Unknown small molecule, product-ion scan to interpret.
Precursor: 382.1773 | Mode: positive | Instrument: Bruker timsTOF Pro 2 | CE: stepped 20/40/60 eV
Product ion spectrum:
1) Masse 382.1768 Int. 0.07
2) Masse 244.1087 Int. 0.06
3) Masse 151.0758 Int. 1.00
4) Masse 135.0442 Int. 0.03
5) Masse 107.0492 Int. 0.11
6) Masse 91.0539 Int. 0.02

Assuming [M+H]+, subtracting the adduct gives 382.1773 - 1.0073 = 381.1700 Da for the neutral.
Even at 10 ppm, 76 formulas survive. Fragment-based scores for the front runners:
C18H24FN3O5 +0.1 ppm, 100%
C14H23N9O2S +1.3 ppm, 100%
C19H28NO5P -1.3 ppm, 100%
C21H23N3O4 +3.1 ppm, 100%
Tie-break: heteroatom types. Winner C21H23N3O4 (+3.1 ppm, RDBE 12); runner-up C18H24FN3O5 needs more element kinds.
Fragment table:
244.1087 C13H14N3O2+, loss of C8H10O2
151.0758 C9H11O2+, loss of C12H13N3O2
135.0442 C8H7O2+, loss of C13H17N3O2
107.0492 C7H7O+, loss of C14H17N3O3; hydroxybenzyl
Fragments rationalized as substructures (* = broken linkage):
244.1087 *CNc1nccn(-c2ccc(OCC)cc2)c1=O
151.0758 *Cc1ccc(OC)c(OC)c1
135.0442 *c1ccc(OC)c(OC)c1
The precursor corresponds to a C21H23N3O4 species with structure CCOc1ccc(-n2ccnc(NCc3ccc(OC)c(OC)c3)c2=O)cc1.
